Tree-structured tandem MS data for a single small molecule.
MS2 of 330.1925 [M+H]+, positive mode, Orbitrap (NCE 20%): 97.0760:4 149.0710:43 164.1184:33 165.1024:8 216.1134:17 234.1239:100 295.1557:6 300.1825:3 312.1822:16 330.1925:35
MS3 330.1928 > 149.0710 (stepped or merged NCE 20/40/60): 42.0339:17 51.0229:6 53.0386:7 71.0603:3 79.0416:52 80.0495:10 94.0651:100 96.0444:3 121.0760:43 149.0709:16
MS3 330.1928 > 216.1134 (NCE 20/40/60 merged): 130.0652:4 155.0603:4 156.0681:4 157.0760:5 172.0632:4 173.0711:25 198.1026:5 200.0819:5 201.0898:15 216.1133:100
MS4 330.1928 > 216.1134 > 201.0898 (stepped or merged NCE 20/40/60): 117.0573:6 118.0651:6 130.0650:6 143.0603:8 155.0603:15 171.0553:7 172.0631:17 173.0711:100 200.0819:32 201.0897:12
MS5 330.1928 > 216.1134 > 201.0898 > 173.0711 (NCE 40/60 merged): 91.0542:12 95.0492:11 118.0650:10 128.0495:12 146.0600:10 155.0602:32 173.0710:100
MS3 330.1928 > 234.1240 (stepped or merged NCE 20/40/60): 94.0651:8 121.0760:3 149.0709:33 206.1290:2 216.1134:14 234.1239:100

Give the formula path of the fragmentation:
C17H24N5O2+ -(C9H15N3O)-> C8H9N2O+
C17H24N5O2+ -(C5H10N2O)-> C12H14N3O+ -(CH3)-> C11H11N3O+ -(CH2N)-> C10H9N2O+
C17H24N5O2+ -(C5H8N2)-> C12H16N3O2+
FORMULA	C17H23N5O2
SMILES	Cc1c(C2OCCC2NC(=O)c2ccnc(N(C)C)c2)cnn1C
